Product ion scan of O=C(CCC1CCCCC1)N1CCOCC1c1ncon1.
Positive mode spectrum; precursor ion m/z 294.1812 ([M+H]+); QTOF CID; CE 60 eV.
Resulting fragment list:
质荷比,相对强度,归属
86.0603,999,C4H8NO+
79.0545,515,C6H7+
77.0388,478,C6H5+
93.0700,314,C7H9+
67.0546,210,C5H7+
91.0546,192,C7H7+
95.0855,133,C7H11+
69.0701,57,C5H9+
121.1017,53,C9H13+
83.0864,27,C6H11+
105.0701,26,C8H9+
65.0385,24,C5H5+
